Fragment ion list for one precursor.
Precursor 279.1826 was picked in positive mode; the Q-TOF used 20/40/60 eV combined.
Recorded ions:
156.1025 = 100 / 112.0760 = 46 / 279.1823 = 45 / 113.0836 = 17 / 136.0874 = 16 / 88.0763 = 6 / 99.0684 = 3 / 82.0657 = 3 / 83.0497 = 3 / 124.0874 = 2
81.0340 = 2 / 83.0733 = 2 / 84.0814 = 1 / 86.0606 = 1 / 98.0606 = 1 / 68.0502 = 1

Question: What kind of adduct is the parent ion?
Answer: [M+H]+
Question: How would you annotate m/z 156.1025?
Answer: C8H14NO2+
Question: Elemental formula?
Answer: C14H22N4O2
Question: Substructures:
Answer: tertiary amine, morpholine
Question: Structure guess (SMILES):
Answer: Cn1c(CN2CCOCC23CCOC3)nnc1C1CC1
Question: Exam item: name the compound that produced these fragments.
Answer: 6-[(5-cyclopropyl-4-methyl-4H-1,2,4-triazol-3-yl)methyl]-2,9-dioxa-6-azaspiro[4.5]decane
